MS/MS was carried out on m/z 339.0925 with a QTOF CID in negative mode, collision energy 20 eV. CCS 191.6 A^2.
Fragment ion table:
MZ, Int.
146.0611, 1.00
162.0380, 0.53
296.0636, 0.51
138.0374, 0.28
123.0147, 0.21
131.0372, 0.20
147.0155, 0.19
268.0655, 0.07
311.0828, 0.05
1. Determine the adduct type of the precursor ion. [M-H]-
2. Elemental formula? C17H16N4O2S
3. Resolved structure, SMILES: COc1cccc(-n2cc(C(=O)Nc3ccc(SC)cc3)nn2)c1
